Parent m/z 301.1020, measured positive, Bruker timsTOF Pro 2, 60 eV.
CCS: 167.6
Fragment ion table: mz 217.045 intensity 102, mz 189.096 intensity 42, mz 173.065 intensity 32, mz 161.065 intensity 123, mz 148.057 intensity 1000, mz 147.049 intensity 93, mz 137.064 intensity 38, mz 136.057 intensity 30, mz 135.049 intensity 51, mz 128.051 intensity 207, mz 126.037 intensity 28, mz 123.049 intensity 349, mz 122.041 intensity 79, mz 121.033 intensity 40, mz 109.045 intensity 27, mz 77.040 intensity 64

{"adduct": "[M+H]+", "formula": "C13H17FN2O3S", "groups": "aniline nitrogen, sulfonamide, benzene ring, morpholine, aryl fluoride", "smiles": "CNS(=O)(=O)c1ccc(N2CC3CCC(C2)O3)c(F)c1"}
